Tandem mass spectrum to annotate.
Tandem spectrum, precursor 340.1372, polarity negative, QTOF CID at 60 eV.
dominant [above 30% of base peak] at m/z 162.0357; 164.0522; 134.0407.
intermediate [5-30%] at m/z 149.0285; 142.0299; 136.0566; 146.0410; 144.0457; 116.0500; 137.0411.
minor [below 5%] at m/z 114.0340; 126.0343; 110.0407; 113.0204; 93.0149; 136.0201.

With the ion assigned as [M-H]-, the free molecule has mass 340.1372 + 1.0073 = 341.1445.
formula_candidates=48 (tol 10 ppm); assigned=C17H21F2NO4; error=+1.8 ppm; rdbe=7
With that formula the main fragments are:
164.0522 C9H7FNO-, loss of C8H13FO3
162.0357 C9H5FNO-, loss of C8H15FO3
146.0410 C9H5FN-, loss of C8H15FO4
144.0457 C9H6NO-, loss of C8H14F2O3
142.0299 C9H4NO-, loss of C8H16F2O3
136.0566 C8H7FN-, loss of C9H13FO4
134.0407 C8H5FN-, loss of C9H15FO4
116.0500 C8H6N-, loss of C9H14F2O4
Hence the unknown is O=C(CCc1ccc(F)cc1F)NCC(C(=O)O)C1CCOCC1, corresponding to C17H21F2NO4.
